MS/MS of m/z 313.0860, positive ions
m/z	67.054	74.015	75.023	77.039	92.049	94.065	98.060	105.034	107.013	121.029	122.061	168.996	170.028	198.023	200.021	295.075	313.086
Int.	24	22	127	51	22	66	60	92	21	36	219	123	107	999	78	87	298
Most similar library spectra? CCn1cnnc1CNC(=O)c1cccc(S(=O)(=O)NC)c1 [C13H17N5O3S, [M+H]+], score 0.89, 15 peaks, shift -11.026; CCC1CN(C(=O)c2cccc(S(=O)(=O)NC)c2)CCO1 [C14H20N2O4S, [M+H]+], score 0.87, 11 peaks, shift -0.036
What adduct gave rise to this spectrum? [M+H]+
Mass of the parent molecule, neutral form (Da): 312.0780
Assigned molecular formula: C13H16N2O5S
Assigned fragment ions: 198.023 C8H8NO3S+, 170.028 C7H8NO2S+, 168.996 C7H5O3S+, 105.034 C7H5O+, 75.023 C6H3+
Can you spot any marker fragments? 105.034 = benzoyl, 77.039 = phenyl
Which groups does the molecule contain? carboxylic acid, amide, sulfonamide, benzene ring, pyrrolidine
Enter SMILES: CNS(=O)(=O)c1cccc(C(=O)N2CCC(C(=O)O)C2)c1
Which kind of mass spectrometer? Bruker timsTOF Pro 2
CE: 20/40/60 eV combined
CCS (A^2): 172.4
